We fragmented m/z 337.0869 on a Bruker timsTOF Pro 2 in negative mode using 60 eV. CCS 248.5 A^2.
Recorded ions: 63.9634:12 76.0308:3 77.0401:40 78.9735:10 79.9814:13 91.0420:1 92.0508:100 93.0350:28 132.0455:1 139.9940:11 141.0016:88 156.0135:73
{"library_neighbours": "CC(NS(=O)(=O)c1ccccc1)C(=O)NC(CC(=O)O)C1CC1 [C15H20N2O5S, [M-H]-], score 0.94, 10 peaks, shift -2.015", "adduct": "[M-H]-", "formula": "C15H18N2O5S", "rdbe": "8", "groups": "carboxylic acid, amide, sulfonamide, benzene ring", "smiles": "CC1=CCCN(C(=O)CNS(=O)(=O)c2ccc(C(=O)O)cc2)C1"}
